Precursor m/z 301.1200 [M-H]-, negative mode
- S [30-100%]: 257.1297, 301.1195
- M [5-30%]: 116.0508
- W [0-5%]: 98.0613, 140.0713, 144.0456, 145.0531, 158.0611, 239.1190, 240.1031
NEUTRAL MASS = 302.1267
FORMULA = C16H18N2O4
FRAGMENTS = 257.1297 C15H17N2O2-; 239.1190 C15H15N2O-; 116.0508 C8H6N-
NAME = 2-[2-(2-oxopiperidin-1-yl)acetyl]-2,3-dihydro-1H-isoindole-5-carboxylic acid
SMILES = O=C(O)c1ccc2c(c1)CN(C(=O)CN1CCCCC1=O)C2
INSTRUMENT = Bruker timsTOF Pro 2
COLLISION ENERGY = 20 eV
CCS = 185.3
